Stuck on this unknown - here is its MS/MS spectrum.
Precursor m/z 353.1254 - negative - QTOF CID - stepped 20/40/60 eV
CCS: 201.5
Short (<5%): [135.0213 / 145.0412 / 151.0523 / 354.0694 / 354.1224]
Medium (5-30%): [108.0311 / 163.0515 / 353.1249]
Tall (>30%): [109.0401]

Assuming [M-H]-, subtracting the adduct gives 353.1254 + 1.0073 = 354.1327 Da for the neutral.
Formula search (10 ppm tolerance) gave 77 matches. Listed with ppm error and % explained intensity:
C18H18N4O4 -0.4 ppm, 98%
C13H19ClN8O2 +2.1 ppm, 98%
C11H18N10O2S -2.3 ppm, 98%
C12H19N8O3P +2.6 ppm, 98%
Fragment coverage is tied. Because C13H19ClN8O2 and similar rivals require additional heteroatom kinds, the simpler C18H18N4O4 is chosen (-0.4 ppm; RDBE 12).
Key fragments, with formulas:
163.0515 C8H7N2O2-, loss of C10H10N2O2
151.0523 C7H7N2O2-, loss of C11H10N2O2
135.0213 C6H3N2O2-, loss of C12H14N2O2
109.0401 C5H5N2O-, loss of C13H12N2O3
Proposed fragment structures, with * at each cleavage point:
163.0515 *CCC(=O)Nc1ccncc1O
151.0523 *CC(=O)Nc1ccncc1O
135.0213 *C(=O)Nc1ccncc1O
109.0401 *Nc1ccncc1O
Verdict: N-(3-hydroxypyridin-4-yl)-4-[3-(4-methoxyphenyl)-1,2,4-oxadiazol-5-yl]butanamide, formula C18H18N4O4, SMILES c1cc(OC)ccc1-c1noc(CCCC(=O)Nc2ccncc2O)n1.
